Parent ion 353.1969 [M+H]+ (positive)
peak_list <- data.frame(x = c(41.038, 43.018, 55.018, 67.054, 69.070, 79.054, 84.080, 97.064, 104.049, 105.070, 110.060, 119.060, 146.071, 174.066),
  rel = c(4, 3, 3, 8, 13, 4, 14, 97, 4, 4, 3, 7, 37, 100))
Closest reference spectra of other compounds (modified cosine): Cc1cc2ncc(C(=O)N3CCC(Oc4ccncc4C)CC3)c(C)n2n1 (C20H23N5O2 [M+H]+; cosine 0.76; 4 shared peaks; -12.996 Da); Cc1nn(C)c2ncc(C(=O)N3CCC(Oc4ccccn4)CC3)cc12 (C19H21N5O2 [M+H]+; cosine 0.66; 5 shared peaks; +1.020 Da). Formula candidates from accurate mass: C12H25F5N4O2 (-0.4 ppm), C20H32OS2 (+0.5 ppm), C20H24N4O2 (-0.9 ppm), C12H26ClFN8O (-1.7 ppm), C13H21FN10O (+3.5 ppm); 20 CHNOPSFCl formulas within 5 ppm. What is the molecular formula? C20H24N4O2. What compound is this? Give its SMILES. CC1(C)CC1C(=O)N1CCC(Oc2ncc(-c3ccncc3)cn2)CC1. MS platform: Orbitrap ID-X. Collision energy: NCE 60%.
